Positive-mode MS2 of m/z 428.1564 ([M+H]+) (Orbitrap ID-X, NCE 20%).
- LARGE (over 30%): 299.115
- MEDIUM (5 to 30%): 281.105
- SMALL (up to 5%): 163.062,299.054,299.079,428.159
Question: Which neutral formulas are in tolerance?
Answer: C20H21N5O6 (-0.1 ppm), C21H25N5OS2 (-2.2 ppm), C19H24F2N3O4P (+4.4 ppm); 86 CHNOPSFCl formulas within 5 ppm
Question: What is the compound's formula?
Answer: C20H21N5O6
Question: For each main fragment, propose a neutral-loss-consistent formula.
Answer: 163.062 C7H7N4O+
Question: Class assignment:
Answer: Organic acids and derivatives > Carboxylic acids and derivatives > Amino acids, peptides, and analogues
Question: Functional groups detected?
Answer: carboxylic acid; amide; benzene ring; pyrimidine
Question: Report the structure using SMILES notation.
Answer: Nc1nc(=O)c2c(CCc3ccc(C(=O)NC(CCC(=O)O)C(=O)O)cc3)c[nH]c2[nH]1
